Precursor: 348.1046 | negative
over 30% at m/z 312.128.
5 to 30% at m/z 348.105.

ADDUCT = [M+Cl]-
FORMULA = C15H23NO4S
FRAGMENTS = 312.128 C15H22NO4S-
SMILES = c1ccc(S(=O)(=O)NCC(O)C2CCCCC2)cc1OC
INSTRUMENT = Orbitrap ID-X
COLLISION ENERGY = 15% (normalized)
